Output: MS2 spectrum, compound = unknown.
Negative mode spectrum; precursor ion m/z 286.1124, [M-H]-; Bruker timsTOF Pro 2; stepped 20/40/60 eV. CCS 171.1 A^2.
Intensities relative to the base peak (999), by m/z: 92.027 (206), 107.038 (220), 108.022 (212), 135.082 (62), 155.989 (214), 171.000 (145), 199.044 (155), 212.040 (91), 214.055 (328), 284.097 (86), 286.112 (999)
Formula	C13H21NO4S
Smiles	CCCOc1ccc(S(=O)(=O)NC(CC)CO)cc1
